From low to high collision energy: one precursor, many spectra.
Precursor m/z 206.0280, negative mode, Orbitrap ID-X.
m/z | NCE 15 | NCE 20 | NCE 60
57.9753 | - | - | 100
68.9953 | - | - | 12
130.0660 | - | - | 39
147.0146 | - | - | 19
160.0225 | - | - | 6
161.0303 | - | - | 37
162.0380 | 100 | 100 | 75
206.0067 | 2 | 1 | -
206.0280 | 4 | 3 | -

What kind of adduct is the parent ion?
[M-H]-
Which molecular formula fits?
C10H9NO2S
What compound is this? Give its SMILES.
Cc1cc(C)c2cc(C(=O)O)sc2n1
